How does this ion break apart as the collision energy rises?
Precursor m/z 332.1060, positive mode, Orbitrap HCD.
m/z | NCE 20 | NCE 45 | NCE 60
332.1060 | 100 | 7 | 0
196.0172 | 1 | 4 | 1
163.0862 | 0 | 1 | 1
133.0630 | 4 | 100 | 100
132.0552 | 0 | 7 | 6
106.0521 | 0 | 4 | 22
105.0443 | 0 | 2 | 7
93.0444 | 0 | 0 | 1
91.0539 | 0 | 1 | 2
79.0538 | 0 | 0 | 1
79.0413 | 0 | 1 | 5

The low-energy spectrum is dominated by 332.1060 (C16H18N3O3S+), the high-energy spectrum by 133.0630 (C7H7N3+).
1. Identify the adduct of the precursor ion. [M+H]+
2. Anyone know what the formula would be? C16H17N3O3S
3. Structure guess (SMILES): CCOc1ccc(S(=O)(=O)Nc2ccn3nccc3c2)cc1C
